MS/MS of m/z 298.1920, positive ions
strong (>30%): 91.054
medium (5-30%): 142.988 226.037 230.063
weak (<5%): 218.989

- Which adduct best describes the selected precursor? [M+H]+
- Possible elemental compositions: C10H25ClFN7 (+1.1 ppm), C15H24FN3O2 (-1.8 ppm), C18H23N3O (+2.1 ppm); 15 CHNOPSFCl formulas within 10 ppm
- Which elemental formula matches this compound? C18H23N3O
- Proposed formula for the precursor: C18H24N3O+
- Substructure-indicative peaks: 91.054 = benzyl/tropylium
- List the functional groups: amide, benzene ring, pyrazole
- Putative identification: 2-methyl-N-[1-(1,2,3,4-tetrahydronaphthalen-1-yl)-1H-pyrazol-5-yl]butanamide
- Write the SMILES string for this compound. CCC(C)C(=O)Nc1ccnn1C1CCCc2ccccc21
- Which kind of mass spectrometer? Bruker timsTOF Pro 2
- Collision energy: 60 eV
- Collision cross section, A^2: 252.1
